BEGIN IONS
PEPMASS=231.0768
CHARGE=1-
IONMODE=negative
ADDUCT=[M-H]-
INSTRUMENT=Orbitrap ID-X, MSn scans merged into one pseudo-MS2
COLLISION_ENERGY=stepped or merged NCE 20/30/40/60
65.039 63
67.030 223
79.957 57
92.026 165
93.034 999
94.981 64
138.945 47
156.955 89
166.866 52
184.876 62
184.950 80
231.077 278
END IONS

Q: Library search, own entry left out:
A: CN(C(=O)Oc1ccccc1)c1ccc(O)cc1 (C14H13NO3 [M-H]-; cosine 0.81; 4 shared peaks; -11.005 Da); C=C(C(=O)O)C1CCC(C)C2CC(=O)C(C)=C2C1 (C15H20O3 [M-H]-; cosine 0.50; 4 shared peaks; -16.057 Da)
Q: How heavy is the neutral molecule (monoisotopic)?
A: 232.0848
Q: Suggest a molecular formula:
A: C12H12N2O3
Q: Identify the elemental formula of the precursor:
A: C12H11N2O3-
Q: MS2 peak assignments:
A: 93.034 C6H5O-; 92.026 C6H4O-; 67.030 C3H3N2-
Q: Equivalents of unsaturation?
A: 8
Q: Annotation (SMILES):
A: O=C(O)c1ccc(OCCn2ccnc2)cc1
Q: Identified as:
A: Dazoxiben
